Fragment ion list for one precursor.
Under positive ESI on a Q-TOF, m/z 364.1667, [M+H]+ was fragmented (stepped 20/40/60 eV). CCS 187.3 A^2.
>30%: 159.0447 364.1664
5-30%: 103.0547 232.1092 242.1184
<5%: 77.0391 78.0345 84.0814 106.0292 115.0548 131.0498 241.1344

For [M+H]+ the neutral molecule weighs 364.1667 - 1.0073 = 363.1594.
Exam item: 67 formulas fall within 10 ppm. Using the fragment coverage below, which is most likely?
C18H22FN3O4 0.0 ppm, 100%
C9H24F2N7O4P -0.3 ppm, 83%
C19H26NO4P -1.4 ppm, 90%
C20H26ClNO3 -1.9 ppm, 90%
C21H21N3O3 +3.1 ppm, 100%
Tie-break: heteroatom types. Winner C21H21N3O3 (+3.1 ppm, RDBE 13); runner-up C18H22FN3O4 needs more element kinds.
Fragment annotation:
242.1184 C15H16NO2+, loss of C6H6N2O
232.1092 C12H14N3O2+, loss of C9H8O
159.0447 C10H7O2+, loss of C11H15N3O
106.0292 C6H4NO+, loss of C15H18N2O2
103.0547 C8H7+, loss of C13H15N3O3
Assigned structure C1CN(C(=O)c2oc3ccccc3c2C)CCC1NC(=O)c1cccnc1; molecular formula C21H21N3O3.
